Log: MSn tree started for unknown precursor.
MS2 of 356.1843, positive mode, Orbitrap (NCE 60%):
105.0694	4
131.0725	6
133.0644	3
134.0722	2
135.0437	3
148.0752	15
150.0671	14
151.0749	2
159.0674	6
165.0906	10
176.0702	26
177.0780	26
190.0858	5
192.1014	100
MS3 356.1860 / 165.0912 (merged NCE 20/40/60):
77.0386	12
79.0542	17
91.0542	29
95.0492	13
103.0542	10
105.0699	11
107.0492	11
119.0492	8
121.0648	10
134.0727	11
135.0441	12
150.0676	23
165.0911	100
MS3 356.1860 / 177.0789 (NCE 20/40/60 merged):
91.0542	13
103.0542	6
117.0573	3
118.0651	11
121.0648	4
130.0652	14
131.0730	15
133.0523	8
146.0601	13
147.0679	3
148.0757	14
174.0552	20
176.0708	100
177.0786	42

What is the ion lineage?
C21H26NO4+, minus C11H13NO2 gives C10H13O2+
C21H26NO4+, minus C11H15O2 gives C10H11NO2+
adduct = [M+H]+
formula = C21H25NO4
class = Alkaloids and derivatives > Protoberberine alkaloids and derivatives
smiles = COc1cc2c(cc1OC)C1Cc3ccc(OC)c(OC)c3CN1CC2
name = Rotundine
reported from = Corydalis cava, Stephania venosa and 49 more
